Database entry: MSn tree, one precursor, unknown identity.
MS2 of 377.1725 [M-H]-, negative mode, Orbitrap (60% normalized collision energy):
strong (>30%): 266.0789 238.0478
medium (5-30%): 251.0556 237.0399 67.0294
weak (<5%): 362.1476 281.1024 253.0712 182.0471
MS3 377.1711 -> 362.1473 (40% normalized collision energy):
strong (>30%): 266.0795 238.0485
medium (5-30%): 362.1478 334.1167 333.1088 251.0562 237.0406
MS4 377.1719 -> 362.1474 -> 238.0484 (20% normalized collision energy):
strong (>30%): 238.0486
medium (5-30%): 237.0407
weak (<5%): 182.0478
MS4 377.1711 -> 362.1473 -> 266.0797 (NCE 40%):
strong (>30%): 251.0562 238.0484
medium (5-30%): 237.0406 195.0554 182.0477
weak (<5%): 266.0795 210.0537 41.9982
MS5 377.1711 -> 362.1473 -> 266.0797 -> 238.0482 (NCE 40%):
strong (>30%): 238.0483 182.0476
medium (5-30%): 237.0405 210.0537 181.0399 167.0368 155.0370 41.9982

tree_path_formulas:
C20H21N6O2- -(CH3)-> C19H18N6O2- -(C5H8N2)-> C14H10N4O2- -(C2H4)-> C12H6N4O2-
formula: C20H22N6O2
smiles: CCn1nccc1C(=O)Nc1cc(-c2cc3c(OC)cccc3n2CC)[nH]n1
name: 1-ethyl-N-[3-(1-ethyl-4-methoxy-1H-indol-2-yl)-1H-pyrazol-5-yl]-1H-pyrazole-5-carboxamide
